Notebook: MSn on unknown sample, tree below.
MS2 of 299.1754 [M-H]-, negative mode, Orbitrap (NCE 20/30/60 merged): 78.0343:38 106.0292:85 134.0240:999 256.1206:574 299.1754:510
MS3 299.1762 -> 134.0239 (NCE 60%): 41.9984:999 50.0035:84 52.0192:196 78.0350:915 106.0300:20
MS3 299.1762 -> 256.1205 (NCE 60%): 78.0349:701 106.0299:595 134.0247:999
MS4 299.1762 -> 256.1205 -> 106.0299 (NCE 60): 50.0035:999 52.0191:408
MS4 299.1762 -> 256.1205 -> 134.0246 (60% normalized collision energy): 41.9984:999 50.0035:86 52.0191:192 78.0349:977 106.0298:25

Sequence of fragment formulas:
C18H23N2O2- -(C11H19N)-> C7H4NO2-
C18H23N2O2- -(C3H7)-> C15H16N2O2- -(C9H12NO)-> C6H4NO-
C18H23N2O2- -(C3H7)-> C15H16N2O2- -(C8H12N)-> C7H4NO2-
1. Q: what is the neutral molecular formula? C18H24N2O2
2. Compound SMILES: c1cc(OC(C)C)ccc1NC(=O)C(C(C)C)n1cccc1
